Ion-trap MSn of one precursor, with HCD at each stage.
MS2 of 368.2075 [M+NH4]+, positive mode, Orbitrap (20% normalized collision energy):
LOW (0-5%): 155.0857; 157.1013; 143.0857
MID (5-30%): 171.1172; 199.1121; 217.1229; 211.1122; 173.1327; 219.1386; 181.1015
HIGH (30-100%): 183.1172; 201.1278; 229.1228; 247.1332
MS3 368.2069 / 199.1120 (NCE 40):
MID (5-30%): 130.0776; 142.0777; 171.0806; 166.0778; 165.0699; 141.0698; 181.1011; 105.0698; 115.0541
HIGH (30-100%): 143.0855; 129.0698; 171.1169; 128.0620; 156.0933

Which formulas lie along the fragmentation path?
C19H30NO6+, minus C5H15NO5 gives C14H15O+
{"formula": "C19H26O6", "class": "Prenol lipids / Terpene lactones", "smiles": "C=C(C)C(=O)OC1CC(CO)CCCC(CO)=CC2OC(=O)C(=C)C21"}
